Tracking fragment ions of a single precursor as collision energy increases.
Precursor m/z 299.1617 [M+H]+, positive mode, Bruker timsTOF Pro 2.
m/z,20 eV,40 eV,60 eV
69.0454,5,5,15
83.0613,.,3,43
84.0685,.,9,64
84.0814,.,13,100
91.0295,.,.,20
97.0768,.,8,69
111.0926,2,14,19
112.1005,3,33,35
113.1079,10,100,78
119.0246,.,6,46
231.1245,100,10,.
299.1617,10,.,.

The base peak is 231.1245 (C12H15N4O+) when the collision energy is low and 84.0814 (C5H10N+) when it is high.
Q: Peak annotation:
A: 231.1245 C12H15N4O+; 119.0246 C6H3N2O+; 113.1079 C6H13N2+; 112.1005 C6H12N2+; 111.0926 C6H11N2+; 97.0768 C5H9N2+; 91.0295 C5H3N2+; 84.0814 C5H10N+
Q: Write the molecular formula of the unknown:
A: C15H18N6O
Q: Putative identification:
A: 5-[4-ethyl-3-(1H-imidazol-2-yl)piperazine-1-carbonyl]-1H-pyrrole-3-carbonitrile
Q: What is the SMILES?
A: CCN1CCN(C(=O)c2cc(C#N)c[nH]2)CC1c1ncc[nH]1
